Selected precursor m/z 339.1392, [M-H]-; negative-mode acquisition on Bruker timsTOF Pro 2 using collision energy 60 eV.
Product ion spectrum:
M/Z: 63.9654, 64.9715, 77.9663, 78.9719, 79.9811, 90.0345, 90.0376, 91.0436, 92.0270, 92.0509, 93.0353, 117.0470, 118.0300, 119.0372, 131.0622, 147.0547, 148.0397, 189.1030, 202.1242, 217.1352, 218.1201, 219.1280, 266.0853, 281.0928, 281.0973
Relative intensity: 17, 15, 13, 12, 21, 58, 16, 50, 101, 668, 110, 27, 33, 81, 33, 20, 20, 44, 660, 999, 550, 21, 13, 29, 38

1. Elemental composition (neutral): C16H24N2O4S
2. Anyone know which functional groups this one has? amide; alcohol; sulfonamide; benzene ring
3. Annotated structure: CC(O)CNS(=O)(=O)c1ccc(C(=O)N2CCCCCC2)cc1
